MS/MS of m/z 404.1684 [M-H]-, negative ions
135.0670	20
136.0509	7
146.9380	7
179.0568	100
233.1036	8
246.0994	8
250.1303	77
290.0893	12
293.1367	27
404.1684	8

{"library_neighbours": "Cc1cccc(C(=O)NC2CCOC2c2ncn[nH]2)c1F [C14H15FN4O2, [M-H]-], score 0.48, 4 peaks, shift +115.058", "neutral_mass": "405.1761", "formula": "C17H23N7O5", "class": "Carboxylic acids and derivatives / Amino acids, peptides, and analogues", "groups": "amide, imide, urea, pyrrolidine, imidazole", "name": "Taltirelin", "smiles": "CN1C(=O)CC(C(=O)NC(Cc2cnc[nH]2)C(=O)N2CCCC2C(N)=O)NC1=O", "instrument": "Orbitrap ID-X", "collision_energy": "NCE 20%"}
